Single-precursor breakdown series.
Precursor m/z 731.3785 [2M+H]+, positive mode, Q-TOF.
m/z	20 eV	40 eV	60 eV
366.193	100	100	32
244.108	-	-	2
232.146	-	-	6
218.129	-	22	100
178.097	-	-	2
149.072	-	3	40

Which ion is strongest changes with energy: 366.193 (C20H24N5O2+) at the low end, 218.129 (C12H16N3O+) at the high end.
What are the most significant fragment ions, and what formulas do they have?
366.193 C20H24N5O2+, 218.129 C12H16N3O+, 149.072 C8H9N2O+
Give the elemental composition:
C20H23N5O2
Compound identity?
1-[1-(4,5,6,7-tetrahydro-2H-indazole-3-carbonyl)piperidin-4-yl]-2,3-dihydro-1H-1,3-benzodiazol-2-one
2D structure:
O=C(c1[nH]nc2c1CCCC2)N1CCC(n2c(=O)[nH]c3ccccc32)CC1
